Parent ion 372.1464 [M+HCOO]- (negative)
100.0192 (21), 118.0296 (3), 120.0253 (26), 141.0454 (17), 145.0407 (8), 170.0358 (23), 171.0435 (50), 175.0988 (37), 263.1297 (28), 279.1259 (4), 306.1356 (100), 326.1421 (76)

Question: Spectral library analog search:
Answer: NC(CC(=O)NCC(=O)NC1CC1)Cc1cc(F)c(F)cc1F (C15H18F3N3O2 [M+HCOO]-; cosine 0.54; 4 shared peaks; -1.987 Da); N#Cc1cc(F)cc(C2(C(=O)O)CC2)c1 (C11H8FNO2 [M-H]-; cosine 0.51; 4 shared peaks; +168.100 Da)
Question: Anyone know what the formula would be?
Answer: C17H18FN5O
Question: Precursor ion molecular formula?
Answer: C18H19FN5O3-
Question: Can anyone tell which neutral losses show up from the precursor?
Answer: CH2O2 (formic acid from the adduct) to 326.1421
Question: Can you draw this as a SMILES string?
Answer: CN(C)c1ncccc1CNC(=O)NCc1ccc(C#N)cc1F
Question: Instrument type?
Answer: Bruker timsTOF Pro 2
Question: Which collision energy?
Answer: stepped 20/40/60 eV
Question: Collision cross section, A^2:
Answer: 193.1
